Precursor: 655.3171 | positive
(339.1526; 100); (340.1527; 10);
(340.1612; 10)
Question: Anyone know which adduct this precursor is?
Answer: [2M+Na]+
Question: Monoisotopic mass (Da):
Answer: 316.1648
Question: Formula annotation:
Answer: C15H20N6O2
Question: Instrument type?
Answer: Bruker timsTOF Pro 2
Question: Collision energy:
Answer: 20/40/60 eV combined
Question: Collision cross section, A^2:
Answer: 256.1
